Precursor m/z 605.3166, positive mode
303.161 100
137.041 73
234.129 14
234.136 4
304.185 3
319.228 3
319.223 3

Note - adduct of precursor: [2M+H]+
Exact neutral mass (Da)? 302.1543
Assigned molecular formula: C16H19FN4O
What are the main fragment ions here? 303.161 C16H20FN4O+; 234.129 C14H17FNO+
Groups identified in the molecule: amide, benzene ring, piperidine, aryl fluoride
Give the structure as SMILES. Cc1ccc(F)c(C(=O)N2CCC(Cn3cncn3)CC2)c1
MS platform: Bruker timsTOF Pro 2
CE: stepped 20/40/60 eV
CCS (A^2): 240.8
